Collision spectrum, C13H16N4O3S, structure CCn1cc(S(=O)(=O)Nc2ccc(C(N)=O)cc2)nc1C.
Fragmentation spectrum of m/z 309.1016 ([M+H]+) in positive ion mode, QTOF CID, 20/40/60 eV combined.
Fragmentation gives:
92.0507   6
109.0770   8
120.0453   41
136.0641   8
173.0385   56
191.0492   100
292.0754   11
309.1024   14
